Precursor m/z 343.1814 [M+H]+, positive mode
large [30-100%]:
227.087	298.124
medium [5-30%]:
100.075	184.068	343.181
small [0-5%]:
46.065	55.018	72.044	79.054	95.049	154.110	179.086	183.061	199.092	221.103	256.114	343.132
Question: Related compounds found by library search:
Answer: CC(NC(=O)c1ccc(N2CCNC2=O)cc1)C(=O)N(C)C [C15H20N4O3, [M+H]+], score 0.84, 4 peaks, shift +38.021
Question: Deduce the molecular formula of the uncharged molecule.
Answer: C20H23FN2O2
Question: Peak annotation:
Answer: 298.124 C18H17FNO2+; 227.087 C15H12FO+; 184.068 C13H9F+
Question: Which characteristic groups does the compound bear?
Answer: amide, benzene ring, aryl fluoride
Question: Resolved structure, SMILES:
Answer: Cc1ccc(-c2ccc(C(=O)NCCC(=O)N(C)C)c(F)c2)cc1C
Question: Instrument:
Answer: Orbitrap ID-X
Question: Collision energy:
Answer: NCE 15/20/30/60 merged
